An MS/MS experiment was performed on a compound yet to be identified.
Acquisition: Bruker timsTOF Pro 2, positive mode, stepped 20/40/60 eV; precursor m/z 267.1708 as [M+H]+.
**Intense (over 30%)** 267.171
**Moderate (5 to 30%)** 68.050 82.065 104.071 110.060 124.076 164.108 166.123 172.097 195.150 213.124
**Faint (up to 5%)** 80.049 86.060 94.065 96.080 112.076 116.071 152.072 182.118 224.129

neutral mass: 266.1630
fragments: 213.124 C10H17N2O3+; 124.076 C7H10NO+; 110.060 C6H8NO+
formula: C14H22N2O3
smiles: Cc1noc(C)c1CN(C)C(=O)C(C)OCC1CC1
